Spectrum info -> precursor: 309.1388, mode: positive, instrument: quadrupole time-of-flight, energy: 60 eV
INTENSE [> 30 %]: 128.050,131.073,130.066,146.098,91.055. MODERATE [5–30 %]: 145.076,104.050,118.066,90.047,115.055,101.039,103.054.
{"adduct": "[M+H]+", "diagnostic_ions": "91.055 = benzyl/tropylium", "formula": "C14H20N4O2S", "smiles": "CCS(=O)(=O)CCn1nnc(-c2ccc(C(C)C)cc2)n1"}
